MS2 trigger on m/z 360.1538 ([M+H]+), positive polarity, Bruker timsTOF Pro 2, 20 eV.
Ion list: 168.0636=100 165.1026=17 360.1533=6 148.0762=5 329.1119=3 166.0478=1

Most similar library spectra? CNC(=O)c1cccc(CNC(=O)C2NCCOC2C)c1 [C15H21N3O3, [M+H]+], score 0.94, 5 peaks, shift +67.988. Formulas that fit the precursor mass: C16H20F3N3O3 (+2.4 ppm), C10H25N5O7S (-2.6 ppm), C11H21N9O3S (-6.4 ppm); 71 CHNOPSFCl formulas within 10 ppm. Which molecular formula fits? C16H20F3N3O3. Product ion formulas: 168.0636 C6H9F3NO+, 165.1026 C9H13N2O+, 148.0762 C9H10NO+. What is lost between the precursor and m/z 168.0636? C10H12N2O2. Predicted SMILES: CNC(=O)c1cccc(CNC(=O)C2COCCN2CC(F)(F)F)c1.
